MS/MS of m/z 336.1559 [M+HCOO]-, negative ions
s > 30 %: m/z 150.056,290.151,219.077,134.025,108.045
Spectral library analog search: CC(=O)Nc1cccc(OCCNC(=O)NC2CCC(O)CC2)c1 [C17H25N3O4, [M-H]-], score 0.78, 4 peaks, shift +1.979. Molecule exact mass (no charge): 291.1583. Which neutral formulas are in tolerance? C13H23F2N3S (-1.3 ppm), C15H21N3O3 (-2.0 ppm), C13H26NO4P (-7.7 ppm), C11H25N5S2 (+8.8 ppm); 14 CHNOPSFCl formulas within 10 ppm. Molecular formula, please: C15H21N3O3. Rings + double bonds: 7. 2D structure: CC(=O)Nc1cccc(OCCNC(=O)N2CCCC2)c1. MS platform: Bruker timsTOF Pro 2. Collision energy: 20/40/60 eV combined. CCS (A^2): 179.6.
